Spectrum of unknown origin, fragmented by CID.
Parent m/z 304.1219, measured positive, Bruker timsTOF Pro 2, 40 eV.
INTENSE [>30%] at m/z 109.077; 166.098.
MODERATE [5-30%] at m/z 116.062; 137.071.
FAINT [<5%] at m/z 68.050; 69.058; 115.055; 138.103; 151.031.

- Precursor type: [M+H]+
- Neutral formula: C16H18ClN3O
- Which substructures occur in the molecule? amide; benzene ring; pyrazole; aryl chloride
- Enter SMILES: Cc1n[nH]c(C)c1CC(=O)N1CCC1c1ccc(Cl)cc1
